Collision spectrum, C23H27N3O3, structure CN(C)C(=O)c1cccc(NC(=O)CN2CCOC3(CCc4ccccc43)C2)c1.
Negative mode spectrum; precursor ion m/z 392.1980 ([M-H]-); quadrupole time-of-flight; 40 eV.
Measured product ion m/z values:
- 135.0936 : 0.03 C8H11N2-
- 163.0871 : 1.00 C9H11N2O-
- 203.0831 : 0.07 C11H11N2O2-
- 234.1251 : 0.04 C12H16N3O2-
- 260.1405 : 0.40 C14H18N3O2-
- 264.1356 : 0.05 C13H18N3O3-
- 392.1972 : 0.13 C23H26N3O3-
CCS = 207.4
